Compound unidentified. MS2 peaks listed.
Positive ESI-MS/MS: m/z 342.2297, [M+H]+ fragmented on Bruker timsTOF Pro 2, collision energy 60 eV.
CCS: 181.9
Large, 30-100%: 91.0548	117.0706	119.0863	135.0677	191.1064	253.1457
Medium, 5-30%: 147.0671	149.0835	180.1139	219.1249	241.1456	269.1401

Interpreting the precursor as [M+H]+ gives M = 342.2297 - 1.0073, i.e. 341.2224 Da.
Q: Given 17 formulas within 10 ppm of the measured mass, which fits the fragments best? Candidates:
C16H28FN5O2 -0.8 ppm, 77%
C17H32N3O2P -2.3 ppm, 100%
C19H27N5O +2.5 ppm, 100%
C16H31N5OS -7.4 ppm, 77%
Parsimony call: C19H27N5O (+2.5 ppm, RDBE 9) beats C17H32N3O2P, which covers the fragments equally but needs more heteroatom kinds.
Peak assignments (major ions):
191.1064 C10H13N3O+, loss of C9H15N2
135.0677 C6H7N4+, loss of C13H21NO
119.0863 C9H11+, loss of C10H17N5O
117.0706 C9H9+, loss of C10H19N5O
91.0548 C7H7+, loss of C12H21N5O; benzyl/tropylium
Substructures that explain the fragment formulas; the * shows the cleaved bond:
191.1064 *CC1CC(OC)CN1c1cc(*)ncn1
119.0863 *CCc1cccc(C)c1
117.0706 *CCc1cccc(C)c1
91.0548 *c1cccc(C)c1
Candidate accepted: COC1CC(CN)N(c2cc(NCCc3cccc(C)c3)ncn2)C1, C19H27N5O.
